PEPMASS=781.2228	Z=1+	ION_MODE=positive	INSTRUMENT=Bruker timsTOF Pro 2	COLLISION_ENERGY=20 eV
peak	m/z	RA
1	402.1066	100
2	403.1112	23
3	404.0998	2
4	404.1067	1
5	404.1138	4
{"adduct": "[2M+Na]+", "neutral_mass": "379.1177", "formula": "C15H20F3N3O3S"}
